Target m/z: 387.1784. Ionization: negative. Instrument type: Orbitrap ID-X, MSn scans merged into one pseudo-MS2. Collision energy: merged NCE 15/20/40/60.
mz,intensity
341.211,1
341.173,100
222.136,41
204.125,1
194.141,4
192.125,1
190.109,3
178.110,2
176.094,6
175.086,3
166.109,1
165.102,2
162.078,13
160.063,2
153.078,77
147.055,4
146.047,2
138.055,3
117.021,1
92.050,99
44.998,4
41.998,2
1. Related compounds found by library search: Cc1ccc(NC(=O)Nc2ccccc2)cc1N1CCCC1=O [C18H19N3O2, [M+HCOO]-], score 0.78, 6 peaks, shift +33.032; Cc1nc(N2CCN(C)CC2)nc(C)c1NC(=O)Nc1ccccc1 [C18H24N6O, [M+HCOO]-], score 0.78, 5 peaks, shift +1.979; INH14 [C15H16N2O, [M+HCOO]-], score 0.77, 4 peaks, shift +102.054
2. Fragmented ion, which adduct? [M+HCOO]-
3. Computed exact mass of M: 342.1804
4. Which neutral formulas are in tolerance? C17H22N6O2 (-0.7 ppm), C9H24ClFN10O (-1.5 ppm), C15H32FO3PS (+2.4 ppm), C12H22F4N6O (+3.1 ppm); 21 CHNOPSFCl formulas within 5 ppm
5. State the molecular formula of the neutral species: C17H22N6O2
6. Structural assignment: CN(C)c1nc(N2CCOCC2)ncc1NC(=O)Nc1ccccc1
